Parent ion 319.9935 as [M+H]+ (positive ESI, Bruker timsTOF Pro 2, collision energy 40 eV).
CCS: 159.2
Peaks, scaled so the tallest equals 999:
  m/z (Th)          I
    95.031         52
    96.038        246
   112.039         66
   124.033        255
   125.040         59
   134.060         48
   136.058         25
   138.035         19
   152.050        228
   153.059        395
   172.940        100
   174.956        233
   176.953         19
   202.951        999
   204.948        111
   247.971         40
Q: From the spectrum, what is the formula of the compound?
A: C11H11BrFNO4
Q: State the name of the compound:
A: 3-[2-(2-bromo-4-fluorophenoxy)acetamido]propanoic acid
Q: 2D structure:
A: c1(OCC(=O)NCCC(=O)O)ccc(F)cc1Br
